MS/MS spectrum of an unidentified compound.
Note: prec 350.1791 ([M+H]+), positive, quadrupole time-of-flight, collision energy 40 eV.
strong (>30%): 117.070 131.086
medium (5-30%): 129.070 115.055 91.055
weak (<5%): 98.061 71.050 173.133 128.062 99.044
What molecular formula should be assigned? C19H27NO3S. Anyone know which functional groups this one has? amide; benzene ring. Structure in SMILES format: CC(C)C1CC(CNC(=O)C2(S(C)(=O)=O)CCC2)c2ccccc21.
